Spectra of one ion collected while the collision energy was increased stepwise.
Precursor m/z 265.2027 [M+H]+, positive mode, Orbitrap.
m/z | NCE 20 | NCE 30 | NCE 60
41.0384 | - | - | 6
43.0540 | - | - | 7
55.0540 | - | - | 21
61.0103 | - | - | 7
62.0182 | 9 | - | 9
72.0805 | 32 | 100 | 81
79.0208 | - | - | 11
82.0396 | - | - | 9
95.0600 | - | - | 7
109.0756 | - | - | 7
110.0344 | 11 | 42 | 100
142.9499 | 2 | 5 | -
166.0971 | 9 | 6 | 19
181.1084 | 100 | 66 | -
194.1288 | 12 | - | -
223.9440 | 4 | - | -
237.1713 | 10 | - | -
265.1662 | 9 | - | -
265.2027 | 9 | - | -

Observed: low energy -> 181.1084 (C8H13N4O+) base peak; high energy -> 110.0344 (C4H4N3O+) base peak.
Which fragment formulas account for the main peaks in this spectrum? 237.1713 C12H21N4O+, 194.1288 C10H16N3O+, 181.1084 C8H13N4O+, 110.0344 C4H4N3O+, 72.0805 C4H10N+, 55.0540 C4H7+. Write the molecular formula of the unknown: C14H24N4O. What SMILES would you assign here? CC(C)CC(C)n1nccc1NC(=O)N1CC(C)C1.
